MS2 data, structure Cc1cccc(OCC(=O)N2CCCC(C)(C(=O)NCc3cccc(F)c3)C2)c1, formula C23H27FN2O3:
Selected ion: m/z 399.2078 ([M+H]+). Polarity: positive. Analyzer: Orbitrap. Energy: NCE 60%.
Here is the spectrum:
[218.1536,7] [139.0988,18] [124.0754,3]
[121.0644,100] [119.0600,10] [111.1039,5]
[110.0960,39] [109.0644,24] [109.0444,40]
[98.0960,64] [97.0882,40] [96.0804,15]
[95.0488,4] [93.0695,33] [91.0538,31]
[82.0647,13] [81.0695,5] [70.0648,6]
